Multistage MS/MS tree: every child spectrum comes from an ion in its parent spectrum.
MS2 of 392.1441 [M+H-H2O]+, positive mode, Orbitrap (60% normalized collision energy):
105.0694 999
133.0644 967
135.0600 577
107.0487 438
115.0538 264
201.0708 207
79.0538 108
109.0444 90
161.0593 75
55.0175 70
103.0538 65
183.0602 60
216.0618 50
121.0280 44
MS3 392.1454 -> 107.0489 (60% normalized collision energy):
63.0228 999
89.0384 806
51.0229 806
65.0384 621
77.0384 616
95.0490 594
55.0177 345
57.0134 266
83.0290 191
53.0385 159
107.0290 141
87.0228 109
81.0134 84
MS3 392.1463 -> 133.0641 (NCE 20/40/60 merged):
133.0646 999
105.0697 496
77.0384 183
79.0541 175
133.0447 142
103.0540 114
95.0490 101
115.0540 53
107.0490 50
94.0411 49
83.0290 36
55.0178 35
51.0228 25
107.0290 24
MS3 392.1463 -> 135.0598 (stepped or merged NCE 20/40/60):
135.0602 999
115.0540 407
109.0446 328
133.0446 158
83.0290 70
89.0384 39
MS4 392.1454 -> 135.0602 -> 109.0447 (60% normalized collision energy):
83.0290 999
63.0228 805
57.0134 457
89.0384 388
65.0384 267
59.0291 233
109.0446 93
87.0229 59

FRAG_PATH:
C24H20F2NO2+ -(C17H13F2NO)-> C7H7O+
C24H20F2NO2+ -(C15H11F2NO)-> C9H9O+
C24H20F2NO2+ -(C15H12FNO2)-> C9H8F+ -(C2H2)-> C7H6F+
Neutral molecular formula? C24H21F2NO3
Known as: 1-(4-Fluorophenyl)-3-(3-(4-fluorophenyl)-3-hydroxypropyl)-4-(4-hydroxyphenyl)azetidin-2-one
What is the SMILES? O=C1C(CCC(O)c2ccc(F)cc2)C(c2ccc(O)cc2)N1c1ccc(F)cc1
